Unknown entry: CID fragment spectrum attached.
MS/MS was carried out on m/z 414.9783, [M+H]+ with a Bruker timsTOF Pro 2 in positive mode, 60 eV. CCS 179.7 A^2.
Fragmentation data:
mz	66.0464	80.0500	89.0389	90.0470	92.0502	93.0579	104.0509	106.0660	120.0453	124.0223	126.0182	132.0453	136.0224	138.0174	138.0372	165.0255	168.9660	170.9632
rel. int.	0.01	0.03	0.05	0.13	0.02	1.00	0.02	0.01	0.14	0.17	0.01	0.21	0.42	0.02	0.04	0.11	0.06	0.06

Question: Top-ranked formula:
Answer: C15H15BrN2O3S2
Question: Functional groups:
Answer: amide; aniline nitrogen; sulfonamide; thioether; benzene ring; aryl bromide
Question: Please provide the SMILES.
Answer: Cc1ccc(S(=O)(=O)Nc2ccccc2SCC(N)=O)c(Br)c1
